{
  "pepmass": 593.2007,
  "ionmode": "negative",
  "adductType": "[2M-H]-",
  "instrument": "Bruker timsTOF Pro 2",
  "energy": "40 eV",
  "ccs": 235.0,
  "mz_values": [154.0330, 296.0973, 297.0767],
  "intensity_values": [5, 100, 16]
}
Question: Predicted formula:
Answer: C14H19NO4S
Question: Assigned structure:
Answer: O=C(O)C1(CNC(=O)c2cc(C)c(C)s2)CCOCC1
